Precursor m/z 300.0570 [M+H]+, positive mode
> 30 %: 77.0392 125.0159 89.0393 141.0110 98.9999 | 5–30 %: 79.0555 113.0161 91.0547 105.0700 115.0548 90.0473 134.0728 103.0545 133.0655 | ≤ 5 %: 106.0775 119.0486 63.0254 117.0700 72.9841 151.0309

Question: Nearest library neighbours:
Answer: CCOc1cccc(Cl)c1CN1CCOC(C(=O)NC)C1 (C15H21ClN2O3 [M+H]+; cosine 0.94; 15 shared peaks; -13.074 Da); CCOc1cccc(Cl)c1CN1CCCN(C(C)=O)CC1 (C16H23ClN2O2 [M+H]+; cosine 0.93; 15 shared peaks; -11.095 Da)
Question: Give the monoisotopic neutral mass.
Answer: 299.0495
Question: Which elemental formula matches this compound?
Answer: C12H14ClN3O2S
Question: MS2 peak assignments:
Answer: 125.0159 C7H6Cl+, 89.0393 C7H5+, 77.0392 C6H5+
Question: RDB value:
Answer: 7
Question: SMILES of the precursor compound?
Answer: CCOc1cccc(Cl)c1Cn1cnnc1S(C)=O
Question: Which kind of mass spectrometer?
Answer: Bruker timsTOF Pro 2
Question: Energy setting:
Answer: 60 eV
Question: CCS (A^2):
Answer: 241.2
